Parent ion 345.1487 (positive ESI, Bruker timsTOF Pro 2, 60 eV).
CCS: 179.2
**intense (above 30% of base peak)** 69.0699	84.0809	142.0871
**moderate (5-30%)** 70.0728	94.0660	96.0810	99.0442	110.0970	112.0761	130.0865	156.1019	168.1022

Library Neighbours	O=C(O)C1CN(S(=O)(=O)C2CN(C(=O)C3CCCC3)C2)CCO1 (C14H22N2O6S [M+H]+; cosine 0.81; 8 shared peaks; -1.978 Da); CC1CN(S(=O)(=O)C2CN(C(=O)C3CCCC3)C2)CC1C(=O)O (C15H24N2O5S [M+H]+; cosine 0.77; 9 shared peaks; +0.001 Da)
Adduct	[M+H]+
Formula	C15H24N2O5S
Fragments	130.0865 C6H12NO2+, 112.0761 C6H10NO+, 99.0442 C5H7O2+, 84.0809 C5H10N+, 69.0699 C5H9+
Groups	carboxylic acid, amide, sulfonamide, piperidine
Smiles	O=C(O)C1CCCN(S(=O)(=O)C2CN(C(=O)C3CCCC3)C2)C1
Name	(3R)-1-[(1-cyclopentanecarbonylazetidin-3-yl)sulfonyl]piperidine-3-carboxylic acid
